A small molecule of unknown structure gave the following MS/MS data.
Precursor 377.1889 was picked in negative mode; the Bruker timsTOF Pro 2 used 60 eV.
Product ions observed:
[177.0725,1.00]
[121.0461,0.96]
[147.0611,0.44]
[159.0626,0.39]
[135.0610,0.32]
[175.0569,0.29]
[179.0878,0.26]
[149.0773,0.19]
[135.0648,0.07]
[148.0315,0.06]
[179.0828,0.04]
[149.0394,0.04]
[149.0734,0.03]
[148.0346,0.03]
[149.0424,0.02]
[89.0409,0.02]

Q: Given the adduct [M-H]-, what is the neutral mass? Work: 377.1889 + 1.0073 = 378.1962 Da.
Of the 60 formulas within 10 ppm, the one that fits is C20H27FN2O4 (+1.8 ppm, RDBE 8).
Consistent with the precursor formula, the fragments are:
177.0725 C11H10FO-, loss of C9H16N2O3
159.0626 C11H8F-, loss of C9H18N2O4
147.0611 C10H8F-, loss of C10H18N2O4
135.0610 C9H8F-, loss of C11H18N2O4
121.0461 C8H6F-, loss of C12H20N2O4
Which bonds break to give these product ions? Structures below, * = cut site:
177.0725 *C1(c2cccc(F)c2)CCOCC1
Pretty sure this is ethyl 4-[4-(3-fluorophenyl)oxane-4-amido]piperidine-1-carboxylate, C20H27FN2O4, SMILES C1CC(NC(=O)C2(c3cccc(F)c3)CCOCC2)CCN1C(=O)OCC.
